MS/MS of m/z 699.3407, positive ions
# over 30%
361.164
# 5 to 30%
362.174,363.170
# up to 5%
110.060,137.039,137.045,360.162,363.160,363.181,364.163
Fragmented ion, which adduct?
[2M+Na]+
Determine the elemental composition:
C19H22N4O2
Which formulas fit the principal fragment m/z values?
361.164 C19H22N4NaO2+
Calculate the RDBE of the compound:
11
Structure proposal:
COc1cc(C#N)ccc1Cn1nc(C)c(C2CCCC(=O)N2)c1C
Instrument:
Bruker timsTOF Pro 2
CE:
40 eV
Collision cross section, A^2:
263.1
